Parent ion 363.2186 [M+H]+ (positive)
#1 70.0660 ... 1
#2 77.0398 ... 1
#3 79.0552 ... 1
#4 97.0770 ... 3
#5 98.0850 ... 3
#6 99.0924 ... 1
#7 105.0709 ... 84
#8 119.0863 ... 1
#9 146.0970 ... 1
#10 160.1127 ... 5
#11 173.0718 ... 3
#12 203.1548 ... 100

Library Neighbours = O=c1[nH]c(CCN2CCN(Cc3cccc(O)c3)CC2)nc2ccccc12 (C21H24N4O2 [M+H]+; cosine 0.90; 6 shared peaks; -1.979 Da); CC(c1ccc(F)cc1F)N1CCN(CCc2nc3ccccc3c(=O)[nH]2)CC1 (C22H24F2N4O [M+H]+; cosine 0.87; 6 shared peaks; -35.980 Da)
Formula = C22H26N4O
Smiles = Cc1ccccc1CN1CCN(CCc2nc3ccccc3c(=O)[nH]2)CC1
Instrument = Bruker timsTOF Pro 2
Collision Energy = 40 eV
Ccs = 195.2
